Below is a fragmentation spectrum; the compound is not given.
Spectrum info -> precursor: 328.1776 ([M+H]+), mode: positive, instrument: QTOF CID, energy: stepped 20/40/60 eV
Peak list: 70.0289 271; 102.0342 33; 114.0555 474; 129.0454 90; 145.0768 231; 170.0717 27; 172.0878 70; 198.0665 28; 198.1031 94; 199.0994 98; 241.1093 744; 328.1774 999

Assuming [M+H]+, what neutral mass results? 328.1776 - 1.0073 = 327.1703 Da.
Within 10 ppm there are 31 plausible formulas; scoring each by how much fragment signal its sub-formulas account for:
C17H21N5O2 +2.4 ppm, 100%
C9H25N7O4S +4.4 ppm, 84%
C16H25NO6 +6.5 ppm, 69%
C14H27F2NO3S +7.2 ppm, 69%
C15H20F3N5 +9.9 ppm, 55%
The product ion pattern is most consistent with C17H21N5O2 (mass error +2.4 ppm, RDBE 10).
Can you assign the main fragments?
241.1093 C13H13N4O+, loss of morpholine (C4H9NO)
199.0994 C11H11N4+, loss of C6H11NO2
198.1031 C12H12N3+, loss of C5H10N2O2
172.0878 C10H10N3+, loss of C7H12N2O2
129.0454 C8H5N2+, loss of C9H17N3O2
114.0555 C5H8NO2+, loss of C12H14N4
70.0289 C3H4NO+, loss of C14H18N4O
Q: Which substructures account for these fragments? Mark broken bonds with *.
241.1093 *C(=O)N1CCN(c2cnc3ccccc3n2)CC1
198.1031 *CCN(CC*)c1cnc2ccccc2n1
129.0454 *c1cnc2ccccc2n1
114.0555 *C(=O)N1CCOCC1
Solution: 2-[4-(morpholine-4-carbonyl)piperazin-1-yl]quinoxaline (C17H21N5O2), SMILES O=C(N1CCOCC1)N1CCN(c2cnc3ccccc3n2)CC1.
